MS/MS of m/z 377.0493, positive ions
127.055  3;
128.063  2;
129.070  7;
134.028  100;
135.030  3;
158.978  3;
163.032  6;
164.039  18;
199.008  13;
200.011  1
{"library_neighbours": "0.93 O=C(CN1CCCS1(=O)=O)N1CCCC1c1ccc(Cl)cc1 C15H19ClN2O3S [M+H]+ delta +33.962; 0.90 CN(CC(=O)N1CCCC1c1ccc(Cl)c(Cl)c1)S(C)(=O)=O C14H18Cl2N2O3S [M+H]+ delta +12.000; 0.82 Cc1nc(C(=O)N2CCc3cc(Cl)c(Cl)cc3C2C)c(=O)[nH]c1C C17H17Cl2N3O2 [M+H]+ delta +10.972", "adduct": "[M+H]+", "neutral_mass": "376.0415", "formula": "C15H18Cl2N2O3S", "fragments": "199.008 C10H9Cl2+, 164.039 C5H10NO3S+, 163.032 C10H8Cl+, 134.028 C4H8NO2S+, 129.070 C10H9+", "groups": "amide, sulfonamide, benzene ring, pyrrolidine, aryl chloride", "smiles": "O=C(CN1CCCS1(=O)=O)N1CCCC1c1ccc(Cl)c(Cl)c1", "instrument": "Bruker timsTOF Pro 2", "collision_energy": "40 eV", "ccs": "183.6"}
